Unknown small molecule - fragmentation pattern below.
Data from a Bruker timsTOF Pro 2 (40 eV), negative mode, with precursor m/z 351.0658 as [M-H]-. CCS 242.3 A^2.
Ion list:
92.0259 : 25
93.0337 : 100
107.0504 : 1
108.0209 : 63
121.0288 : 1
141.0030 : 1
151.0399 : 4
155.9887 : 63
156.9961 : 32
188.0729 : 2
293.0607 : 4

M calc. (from [M-H]-): 351.0658 + 1.0073 = 352.0731 Da
133 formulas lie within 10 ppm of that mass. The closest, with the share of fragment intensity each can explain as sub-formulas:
C10H15Cl2FN8O +0.2 ppm, 100%
C15H16N2O6S +0.5 ppm, 100%
C13H18F2N2O3S2 +1.1 ppm, 100%
C17H13N4O3P +1.6 ppm, 100%
C15H16N2O6S and C17H13N4O3P explain the fragments about equally well. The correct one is C15H16N2O6S (+0.5 ppm, RDBE 9).
With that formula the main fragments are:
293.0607 C13H13N2O4S-, loss of C2H2O2
156.9961 C6H5O3S-, loss of C9H10N2O3
155.9887 C6H4O3S-, loss of C9H11N2O3
151.0399 C8H7O3-, loss of C7H8N2O3S
93.0337 C6H5O-, loss of C9H10N2O5S
92.0259 C6H4O-, loss of C9H11N2O5S
Here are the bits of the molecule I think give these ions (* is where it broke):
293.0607 *Oc1ccc(S(=O)(=O)Nc2c(C)noc2C2CC2)cc1
156.9961 *Oc1ccc(S(*)(=O)=O)cc1
155.9887 *Oc1ccc(S(*)(=O)=O)cc1
151.0399 *c1ccc(OCC(=O)O)cc1
Annotation: Cc1noc(C2CC2)c1NS(=O)(=O)c1ccc(OCC(=O)O)cc1, C15H16N2O6S
